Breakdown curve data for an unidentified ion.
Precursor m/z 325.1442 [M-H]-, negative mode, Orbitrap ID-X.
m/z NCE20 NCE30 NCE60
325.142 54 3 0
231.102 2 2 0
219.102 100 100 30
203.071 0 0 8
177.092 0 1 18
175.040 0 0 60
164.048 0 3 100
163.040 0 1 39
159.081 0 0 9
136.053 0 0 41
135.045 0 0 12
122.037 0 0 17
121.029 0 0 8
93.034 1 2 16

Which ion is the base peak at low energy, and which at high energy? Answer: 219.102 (C13H15O3-) and 164.048 (C9H8O3-), respectively.
FORMULA	C20H22O4
SMILES	CC(C)=CCc1c(O)ccc(C(=O)CCc2ccc(O)cc2)c1O
NAME	1-[2,4-dihydroxy-3-(3-methylbut-2-en-1-yl)phenyl]-3-(4-hydroxyphenyl)propan-1-one
